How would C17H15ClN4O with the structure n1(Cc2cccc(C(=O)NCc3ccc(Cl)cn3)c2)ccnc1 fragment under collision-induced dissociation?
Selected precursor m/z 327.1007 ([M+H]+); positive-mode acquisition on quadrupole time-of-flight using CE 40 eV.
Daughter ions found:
91.0546:53 119.0495:100 126.0107:2 130.0657:3 141.0220:2 157.0766:4 185.0712:8
CCS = 190.2
